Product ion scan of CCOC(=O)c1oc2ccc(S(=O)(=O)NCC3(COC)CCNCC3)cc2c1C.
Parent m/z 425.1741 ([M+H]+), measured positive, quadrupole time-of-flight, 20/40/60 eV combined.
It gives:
<mz>110.0974 142.1236 203.0711 231.0776 267.0330 365.1179 393.1491 425.1762</mz>
<intensity>0.08 0.18 0.05 0.10 0.04 0.09 0.35 1.00</intensity>
<ann>"C7H12N+" "C8H16NO+" "C12H11O3+" "" "C12H11O5S+" "C17H21N2O5S+" "C19H25N2O5S+" "C20H29N2O6S+"</ann>
CCS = 211.8
